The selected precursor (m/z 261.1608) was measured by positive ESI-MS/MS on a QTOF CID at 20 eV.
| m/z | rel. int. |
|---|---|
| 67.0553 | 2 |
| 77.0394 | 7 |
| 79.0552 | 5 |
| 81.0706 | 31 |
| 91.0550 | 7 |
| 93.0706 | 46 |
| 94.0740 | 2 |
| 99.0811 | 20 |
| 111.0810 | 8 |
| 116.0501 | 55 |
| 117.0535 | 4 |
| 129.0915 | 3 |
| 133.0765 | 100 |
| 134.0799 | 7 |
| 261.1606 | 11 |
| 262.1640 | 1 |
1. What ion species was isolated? [M+H]+
2. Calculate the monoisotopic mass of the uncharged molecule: 260.1525
3. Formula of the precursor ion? C15H21N2O2+
4. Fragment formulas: 133.0765 C8H9N2+, 116.0501 C8H6N+, 111.0810 C7H11O+, 99.0811 C6H11O+, 93.0706 C7H9+, 91.0550 C7H7+, 81.0706 C6H9+, 77.0394 C6H5+
5. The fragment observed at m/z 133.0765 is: C8H9N2+
6. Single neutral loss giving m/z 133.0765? C7H12O2
7. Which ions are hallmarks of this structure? 91.0550 = benzyl/tropylium; 77.0394 = phenyl
8. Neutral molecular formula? C15H20N2O2
9. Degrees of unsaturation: 7
10. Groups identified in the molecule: alcohol; secondary amine; nitrile; benzene ring
11. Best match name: 3-({[4-(2-hydroxyethyl)oxan-4-yl]amino}methyl)benzonitrile
12. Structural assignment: OCCC1(NCc2cccc(C#N)c2)CCOCC1
